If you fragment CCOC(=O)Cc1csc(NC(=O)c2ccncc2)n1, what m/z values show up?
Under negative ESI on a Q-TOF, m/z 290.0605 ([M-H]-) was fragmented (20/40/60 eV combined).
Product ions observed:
dominant: [146.036 290.061]
intermediate: [244.019 218.040 78.036]
minor: [137.989 103.030]
CCS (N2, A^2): 169.5
